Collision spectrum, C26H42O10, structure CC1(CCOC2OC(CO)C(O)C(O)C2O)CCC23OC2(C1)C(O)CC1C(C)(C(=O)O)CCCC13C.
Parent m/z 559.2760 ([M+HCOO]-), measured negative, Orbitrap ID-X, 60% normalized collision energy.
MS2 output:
ProductMz: 59.0135; 71.0135; 73.0292; 85.0292; 89.0241; 101.0241; 113.0243; 119.0349; 147.0449; 217.1227; 333.2058; 351.2163
Relative intensity: 100; 37; 21; 14; 22; 53; 7; 7; 11; 21; 10; 14
annotation: C2H3O2-; C3H3O2-; C3H5O2-; C4H5O2-; C3H5O3-; C4H5O3-; C5H5O3-; C4H7O4-; C9H7O2-; C14H17O2-; C20H29O4-; C20H31O5-
